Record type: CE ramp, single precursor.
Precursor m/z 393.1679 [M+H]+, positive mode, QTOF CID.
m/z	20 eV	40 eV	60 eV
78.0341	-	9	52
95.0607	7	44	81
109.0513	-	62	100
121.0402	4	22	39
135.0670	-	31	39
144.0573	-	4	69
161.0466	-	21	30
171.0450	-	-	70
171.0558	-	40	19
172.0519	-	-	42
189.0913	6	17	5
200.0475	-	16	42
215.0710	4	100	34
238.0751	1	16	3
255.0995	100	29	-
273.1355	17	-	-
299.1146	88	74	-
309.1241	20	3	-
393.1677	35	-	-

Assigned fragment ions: 309.1241 C18H17N2O3+; 299.1146 C15H15N4O3+; 273.1355 C14H17N4O2+; 255.0995 C12H11N6O+; 215.0710 C13H11O3+; 189.0913 C12H13O2+; 172.0519 C9H6N3O+; 171.0558 C10H7N2O+
Give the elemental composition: C20H20N6O3
Identify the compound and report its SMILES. COc1ccc(C2C(C(=O)Nc3ccccn3)=C(C)Nc3ncnn32)cc1OC
